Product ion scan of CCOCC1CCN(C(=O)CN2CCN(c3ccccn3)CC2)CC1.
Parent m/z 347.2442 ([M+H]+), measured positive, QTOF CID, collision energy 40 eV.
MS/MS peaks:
78.034 3
82.066 6
95.061 7
119.061 7
121.077 100
145.077 5
147.093 73
176.119 52
